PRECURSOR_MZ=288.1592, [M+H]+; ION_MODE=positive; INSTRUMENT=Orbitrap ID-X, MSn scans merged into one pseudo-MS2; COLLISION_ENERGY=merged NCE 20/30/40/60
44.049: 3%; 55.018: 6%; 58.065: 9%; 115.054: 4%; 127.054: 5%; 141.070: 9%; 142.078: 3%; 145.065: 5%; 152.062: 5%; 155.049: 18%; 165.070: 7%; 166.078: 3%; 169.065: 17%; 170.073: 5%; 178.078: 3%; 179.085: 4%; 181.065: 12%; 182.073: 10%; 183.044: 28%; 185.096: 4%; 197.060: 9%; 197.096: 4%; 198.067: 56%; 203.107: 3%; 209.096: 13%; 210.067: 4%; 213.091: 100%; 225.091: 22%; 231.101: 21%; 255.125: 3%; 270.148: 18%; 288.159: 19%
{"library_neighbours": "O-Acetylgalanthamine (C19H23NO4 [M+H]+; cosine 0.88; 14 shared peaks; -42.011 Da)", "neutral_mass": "287.1521", "candidate_formulas": "C17H21NO3 (-0.8 ppm), C11H22N5O2P (+2.8 ppm), C10H21N7OS (-3.2 ppm), C12H21F4NO2 (+3.8 ppm), C12H24F3NOS (-4.0 ppm); 12 CHNOPSFCl formulas within 5 ppm", "formula": "C17H21NO3", "class": "Alkaloids and derivatives > Amaryllidaceae alkaloids > Galanthamine-type amaryllidaceae alkaloids", "groups": "alcohol, methoxy, tertiary amine, benzene ring", "name": "galanthamine", "smiles": "COc1ccc2c3c1OC1CC(O)C=CC31CCN(C)C2", "main_family": "Amaryllidaceae"}
